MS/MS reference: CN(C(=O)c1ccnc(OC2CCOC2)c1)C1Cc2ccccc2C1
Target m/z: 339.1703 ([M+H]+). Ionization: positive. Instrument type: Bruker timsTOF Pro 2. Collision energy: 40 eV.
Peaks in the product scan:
moz <- c(71.050, 78.035, 91.055, 96.045, 115.055, 117.070, 122.024, 124.040, 125.072, 135.056, 146.097, 153.066, 193.097, 269.129, 309.161)
abundance <- c(4, 3, 3, 7, 7, 76, 6, 3, 9, 19, 4, 100, 2, 45, 2)
label <- c("C4H7O+", "C5H4N+", "C7H7+", "C5H6NO+", "C9H7+", "C9H9+", "C6H4NO2+", "C6H6NO2+", "C6H9N2O+", "C7H7N2O+", "C10H12N+", "C7H9N2O2+", "C10H13N2O2+", "C16H17N2O2+", "C19H21N2O2+")
Collision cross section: 187.6
